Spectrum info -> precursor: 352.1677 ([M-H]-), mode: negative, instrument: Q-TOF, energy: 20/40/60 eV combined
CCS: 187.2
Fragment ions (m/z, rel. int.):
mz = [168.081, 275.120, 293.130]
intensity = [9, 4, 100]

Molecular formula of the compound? C20H23N3O3. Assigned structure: Cc1ccc(-c2cncc(C(=O)N3CCCC(O)(CC(N)=O)C3)c2)cc1. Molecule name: 2-{3-hydroxy-1-[5-(4-methylphenyl)pyridine-3-carbonyl]piperidin-3-yl}acetamide.
